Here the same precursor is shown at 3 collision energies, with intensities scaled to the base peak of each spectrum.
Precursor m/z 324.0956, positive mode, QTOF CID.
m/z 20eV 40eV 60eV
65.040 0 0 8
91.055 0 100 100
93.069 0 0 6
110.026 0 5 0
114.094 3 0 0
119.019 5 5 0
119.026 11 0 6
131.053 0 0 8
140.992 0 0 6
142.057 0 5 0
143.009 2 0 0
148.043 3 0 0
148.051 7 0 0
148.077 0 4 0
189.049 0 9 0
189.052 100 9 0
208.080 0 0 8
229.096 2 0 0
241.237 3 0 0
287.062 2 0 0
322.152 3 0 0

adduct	[M+H]+
formula	C15H12F3N3O2
smiles	N#Cc1c[nH]c(C(=O)NCc2ccc(OCC(F)(F)F)cc2)c1
name	4-cyano-N-{[4-(2,2,2-trifluoroethoxy)phenyl]methyl}-1H-pyrrole-2-carboxamide
